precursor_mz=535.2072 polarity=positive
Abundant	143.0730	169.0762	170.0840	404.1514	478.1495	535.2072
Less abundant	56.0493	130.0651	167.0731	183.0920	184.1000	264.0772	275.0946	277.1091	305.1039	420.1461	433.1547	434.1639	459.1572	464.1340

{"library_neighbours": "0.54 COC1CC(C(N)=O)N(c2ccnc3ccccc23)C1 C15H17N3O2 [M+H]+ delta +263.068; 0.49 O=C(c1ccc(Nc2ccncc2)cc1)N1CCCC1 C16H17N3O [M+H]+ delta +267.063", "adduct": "[M+H]+", "formula": "C28H25F3N6O2", "class": "Organoheterocyclic compounds > Quinolines and derivatives > Imidazoquinolines", "smiles": "COc1ccc(-c2ccc3ncc4c(c3c2)n(-c2ccc(N3CCNCC3)c(C(F)(F)F)c2)c(=O)n4C)cn1", "instrument": "Orbitrap ID-X", "collision_energy": "60% (normalized)"}
